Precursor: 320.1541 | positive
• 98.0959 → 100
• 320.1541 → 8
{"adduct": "[M+H]+", "formula": "C15H21N5OS", "smiles": "COc1ccc(-c2nnc(SCCN3CCCC3)n2N)cc1", "instrument": "Orbitrap ID-X", "collision_energy": "NCE 20%"}
